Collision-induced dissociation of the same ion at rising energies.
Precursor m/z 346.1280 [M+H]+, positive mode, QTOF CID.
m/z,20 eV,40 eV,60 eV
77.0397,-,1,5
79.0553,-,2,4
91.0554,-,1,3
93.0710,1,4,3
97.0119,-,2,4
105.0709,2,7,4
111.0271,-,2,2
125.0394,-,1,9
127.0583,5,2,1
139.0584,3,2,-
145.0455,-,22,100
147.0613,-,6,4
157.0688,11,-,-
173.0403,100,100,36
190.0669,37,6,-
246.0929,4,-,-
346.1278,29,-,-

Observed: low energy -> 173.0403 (C11H6FO+) base peak; high energy -> 145.0455 (C10H6F+) base peak.
Fragmentation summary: 190.0669 C11H9FNO+, 173.0403 C11H6FO+, 145.0455 C10H6F+. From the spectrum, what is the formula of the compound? C19H20FNO2S. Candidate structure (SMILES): O=C(NC1CCOC2(CCSC2)C1)c1ccc(F)c2ccccc12.
